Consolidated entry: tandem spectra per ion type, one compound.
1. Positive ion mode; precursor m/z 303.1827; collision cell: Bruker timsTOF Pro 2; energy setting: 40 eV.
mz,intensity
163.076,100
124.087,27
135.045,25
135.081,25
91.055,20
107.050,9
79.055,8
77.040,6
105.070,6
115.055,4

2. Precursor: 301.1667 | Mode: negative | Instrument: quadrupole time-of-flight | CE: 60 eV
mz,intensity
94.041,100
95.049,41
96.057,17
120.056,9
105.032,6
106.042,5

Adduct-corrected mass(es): 302.1754 from 303.1827 as [M+H]+, 302.1740 from 301.1667 as [M-H]-.
1. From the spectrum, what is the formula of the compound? C16H22N4O2
2. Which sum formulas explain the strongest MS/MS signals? from the [M+H]+ precursor, 163.076 C10H11O2+; 135.081 C9H11O+; 135.045 C8H7O2+; 124.087 C6H10N3+; 91.055 C7H7+
3. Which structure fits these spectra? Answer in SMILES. c1(C(C)CNC(=O)c2ccc(C)c(OCC)c2)nncn1C
